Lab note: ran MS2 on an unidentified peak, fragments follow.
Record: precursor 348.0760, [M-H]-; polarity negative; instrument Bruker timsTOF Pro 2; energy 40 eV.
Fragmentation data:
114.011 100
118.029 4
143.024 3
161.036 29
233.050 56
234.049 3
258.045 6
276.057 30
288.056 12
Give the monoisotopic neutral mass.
349.0829
What's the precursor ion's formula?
C16H15ClN3O4-
Dominant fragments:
288.056 C14H11ClN3O2-, 276.057 C13H11ClN3O2-, 258.045 C13H9ClN3O-, 233.050 C12H10ClN2O-, 161.036 C8H5N2O2-, 118.029 C7H4NO-, 114.011 C5H5ClN-
Note: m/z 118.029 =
C7H4NO-
Observed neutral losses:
C2H4O2 (acetic acid) to 288.056
Neutral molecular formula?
C16H16ClN3O4
How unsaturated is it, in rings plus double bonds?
10
Which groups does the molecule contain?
carboxylic acid, amide, benzene ring, aryl chloride
Proposed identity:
3-{[4-(4-chloro-1-methyl-1H-pyrrole-2-amido)phenyl]formamido}propanoic acid
Resolved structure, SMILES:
Cn1cc(Cl)cc1C(=O)Nc1ccc(C(=O)NCCC(=O)O)cc1
